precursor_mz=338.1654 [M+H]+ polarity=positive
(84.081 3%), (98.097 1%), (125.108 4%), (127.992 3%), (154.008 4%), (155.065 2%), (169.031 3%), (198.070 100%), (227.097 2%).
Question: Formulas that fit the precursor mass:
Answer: C10H18F3N9O (-1.5 ppm), C13H28N3O3PS (-2.3 ppm), C15H23N5O2S (+2.6 ppm), C22H24ClN (-4.8 ppm), C12H19N9O3 (-8.8 ppm); 39 CHNOPSFCl formulas within 10 ppm
Question: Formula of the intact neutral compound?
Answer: C15H23N5O2S
Question: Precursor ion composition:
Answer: C15H24N5O2S+
Question: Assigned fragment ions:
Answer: 198.070 C8H12N3OS+, 154.008 C5H4N3OS+, 127.992 C3H2N3OS+, 125.108 C7H13N2+
Question: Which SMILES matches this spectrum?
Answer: CCC(CC)c1nnc(NC(=O)N2CC(=O)N(CC3CC3)C2)s1
Question: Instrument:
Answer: Bruker timsTOF Pro 2
Question: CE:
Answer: 40 eV
Question: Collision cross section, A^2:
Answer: 190.1
